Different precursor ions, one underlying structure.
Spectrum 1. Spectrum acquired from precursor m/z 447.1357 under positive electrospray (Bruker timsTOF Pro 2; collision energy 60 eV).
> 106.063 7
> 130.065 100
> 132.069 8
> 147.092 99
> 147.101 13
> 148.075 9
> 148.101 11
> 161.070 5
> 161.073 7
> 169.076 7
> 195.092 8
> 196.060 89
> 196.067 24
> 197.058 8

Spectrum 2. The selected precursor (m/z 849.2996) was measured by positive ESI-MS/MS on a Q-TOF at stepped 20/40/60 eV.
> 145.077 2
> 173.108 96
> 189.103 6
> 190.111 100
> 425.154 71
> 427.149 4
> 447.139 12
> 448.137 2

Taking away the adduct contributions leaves 424.1465 from 447.1357 as [M+Na]+; 424.1462 from 849.2996 as [2M+H]+.
What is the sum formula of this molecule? C23H24N2O4S
MS2 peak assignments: from the [2M+H]+ precursor, 190.111 C11H14N2O+, 189.103 C11H13N2O+, 173.108 C11H13N2+
Top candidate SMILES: C1Cc2cccc(NC(C)=O)c2N(S(=O)(=O)c2ccc(OCC)c3ccccc23)C1
